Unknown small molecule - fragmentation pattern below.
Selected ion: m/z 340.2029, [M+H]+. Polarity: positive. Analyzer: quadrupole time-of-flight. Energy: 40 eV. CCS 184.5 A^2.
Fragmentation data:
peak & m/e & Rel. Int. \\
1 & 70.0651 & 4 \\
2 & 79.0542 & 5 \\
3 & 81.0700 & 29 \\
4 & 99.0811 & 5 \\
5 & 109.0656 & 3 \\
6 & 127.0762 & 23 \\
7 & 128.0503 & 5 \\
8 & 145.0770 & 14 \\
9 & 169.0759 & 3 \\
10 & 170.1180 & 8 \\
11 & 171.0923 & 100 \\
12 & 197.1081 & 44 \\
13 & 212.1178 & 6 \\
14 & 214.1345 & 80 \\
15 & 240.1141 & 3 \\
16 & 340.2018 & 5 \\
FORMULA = C20H25N3O2
RDBE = 10
SMILES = CC1CC(C(=O)N2CCN(c3ccc4ccccc4n3)CC2)CCO1
